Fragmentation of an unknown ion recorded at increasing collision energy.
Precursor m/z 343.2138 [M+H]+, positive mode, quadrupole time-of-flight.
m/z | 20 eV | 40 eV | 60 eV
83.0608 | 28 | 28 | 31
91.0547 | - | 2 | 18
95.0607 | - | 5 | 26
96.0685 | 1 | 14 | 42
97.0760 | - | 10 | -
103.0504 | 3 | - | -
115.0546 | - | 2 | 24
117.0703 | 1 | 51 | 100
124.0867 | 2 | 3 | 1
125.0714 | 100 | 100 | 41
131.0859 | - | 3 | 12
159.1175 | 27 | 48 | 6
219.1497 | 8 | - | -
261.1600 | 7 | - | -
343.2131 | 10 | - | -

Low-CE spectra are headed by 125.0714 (C6H9N2O+); high-CE spectra are headed by 117.0703 (C9H9+).
{"formula": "C19H26N4O2", "smiles": "Cn1cc(C(CO)NC(=O)NC2CCC(C)(C)c3ccccc32)cn1", "name": "1-(4,4-dimethyl-1,2,3,4-tetrahydronaphthalen-1-yl)-3-[2-hydroxy-1-(1-methyl-1H-pyrazol-4-yl)ethyl]urea"}
